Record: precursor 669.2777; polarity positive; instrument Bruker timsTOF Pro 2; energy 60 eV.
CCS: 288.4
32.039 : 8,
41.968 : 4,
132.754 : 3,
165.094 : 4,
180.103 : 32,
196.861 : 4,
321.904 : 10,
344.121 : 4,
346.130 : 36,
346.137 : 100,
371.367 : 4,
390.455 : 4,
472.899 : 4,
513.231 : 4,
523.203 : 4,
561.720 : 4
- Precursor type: [2M+Na]+
- Formula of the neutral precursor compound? C16H19F2N3O2
- Functional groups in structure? amide, lactam, aniline nitrogen, benzene ring, piperazine, aryl fluoride
- Which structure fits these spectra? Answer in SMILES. O=C1CCC(CC(=O)N2CCN(c3cccc(F)c3F)CC2)N1
